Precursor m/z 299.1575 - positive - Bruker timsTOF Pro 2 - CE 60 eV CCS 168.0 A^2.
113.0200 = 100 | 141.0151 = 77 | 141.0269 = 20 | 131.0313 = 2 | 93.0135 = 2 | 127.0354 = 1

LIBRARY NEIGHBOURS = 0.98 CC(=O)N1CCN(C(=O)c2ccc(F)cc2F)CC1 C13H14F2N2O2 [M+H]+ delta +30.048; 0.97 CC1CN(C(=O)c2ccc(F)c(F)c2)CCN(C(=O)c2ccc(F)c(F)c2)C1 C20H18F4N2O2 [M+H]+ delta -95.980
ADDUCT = [M+H]+
FORMULA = C15H20F2N2O2
SMILES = NCCCOC1CCN(C(=O)c2ccc(F)c(F)c2)CC1
